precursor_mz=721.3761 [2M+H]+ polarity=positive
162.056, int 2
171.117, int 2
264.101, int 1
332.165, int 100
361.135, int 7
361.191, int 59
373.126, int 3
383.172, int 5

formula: C23H24N2O2
fragments: 361.191 C23H25N2O2+, 332.165 C22H22NO2+
smiles: C(=O)(C1CNC(=O)c2ccccc21)N1CC(c2ccccc2)C2CCCC21
instrument: Bruker timsTOF Pro 2
collision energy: 40 eV
ccs: 267.9
